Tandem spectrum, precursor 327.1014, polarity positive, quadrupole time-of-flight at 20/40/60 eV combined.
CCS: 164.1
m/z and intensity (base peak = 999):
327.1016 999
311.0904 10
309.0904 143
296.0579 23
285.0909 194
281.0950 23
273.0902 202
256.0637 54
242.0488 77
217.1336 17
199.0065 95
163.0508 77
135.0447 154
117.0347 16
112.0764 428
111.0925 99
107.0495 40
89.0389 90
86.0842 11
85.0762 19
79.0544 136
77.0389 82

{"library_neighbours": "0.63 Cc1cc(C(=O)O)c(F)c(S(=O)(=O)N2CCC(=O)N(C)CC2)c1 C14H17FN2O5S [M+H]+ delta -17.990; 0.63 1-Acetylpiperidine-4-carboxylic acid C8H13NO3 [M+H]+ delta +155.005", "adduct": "[M+H]+", "formula": "C14H18N2O5S", "fragments": "309.0904 C14H17N2O4S+; 285.0909 C12H17N2O4S+; 273.0902 C11H17N2O4S+; 199.0065 C8H7O4S+; 135.0447 C8H7O2+; 112.0764 C6H10NO+; 111.0925 C6H11N2+; 79.0544 C6H7+", "smiles": "CN1CCN(S(=O)(=O)c2ccc(CC(=O)O)cc2)CCC1=O"}
